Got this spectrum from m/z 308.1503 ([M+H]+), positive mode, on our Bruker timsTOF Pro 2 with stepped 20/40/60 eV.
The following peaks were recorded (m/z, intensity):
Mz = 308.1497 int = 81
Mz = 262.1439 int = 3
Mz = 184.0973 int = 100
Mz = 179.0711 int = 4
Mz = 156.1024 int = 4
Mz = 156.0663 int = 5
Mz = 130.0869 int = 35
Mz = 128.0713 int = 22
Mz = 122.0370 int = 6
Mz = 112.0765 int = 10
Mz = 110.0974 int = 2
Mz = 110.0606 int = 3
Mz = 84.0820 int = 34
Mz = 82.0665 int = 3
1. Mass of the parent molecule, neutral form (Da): 307.1420
2. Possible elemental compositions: C13H22FNO6 (-0.3 ppm), C17H17N5O (-0.9 ppm), C14H26FNOS2 (-3.1 ppm), C16H21NO5 (+3.4 ppm), C9H21F4N5S (-7.7 ppm); 23 CHNOPSFCl formulas within 10 ppm
3. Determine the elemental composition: C16H21NO5
4. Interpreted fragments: 184.0973 C9H14NO3+, 130.0869 C6H12NO2+, 84.0820 C5H10N+
5. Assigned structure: COc1ccccc1OCCC(=O)N1CCC(C)(C(=O)O)C1
